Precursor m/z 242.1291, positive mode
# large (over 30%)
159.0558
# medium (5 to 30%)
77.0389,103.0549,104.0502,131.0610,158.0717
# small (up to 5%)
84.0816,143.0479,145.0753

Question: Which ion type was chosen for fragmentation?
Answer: [M+H-NH3]+
Question: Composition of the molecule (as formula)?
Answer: C14H18N4O
Question: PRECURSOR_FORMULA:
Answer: C14H16N3O+
Question: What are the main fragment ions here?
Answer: 159.0558 C9H7N2O+; 158.0717 C9H8N3+; 131.0610 C8H7N2+
Question: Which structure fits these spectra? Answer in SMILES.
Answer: Cc1ccc2[nH]nc(C(=O)NC(CN)C3CC3)c2c1
Question: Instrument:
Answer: Bruker timsTOF Pro 2
Question: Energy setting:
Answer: 40 eV
Question: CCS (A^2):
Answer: 156.2
